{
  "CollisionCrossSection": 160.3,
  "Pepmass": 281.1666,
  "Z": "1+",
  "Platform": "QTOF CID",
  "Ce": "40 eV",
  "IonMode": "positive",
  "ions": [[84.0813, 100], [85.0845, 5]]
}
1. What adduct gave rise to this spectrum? [M+H]+
2. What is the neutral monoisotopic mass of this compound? 280.1587
3. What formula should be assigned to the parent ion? C15H22FN2O2+
4. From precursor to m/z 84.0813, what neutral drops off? C10H12FNO2
5. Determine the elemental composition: C15H21FN2O2
6. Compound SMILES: CC(COc1cccc(F)c1)NC(=O)C1CCCCN1
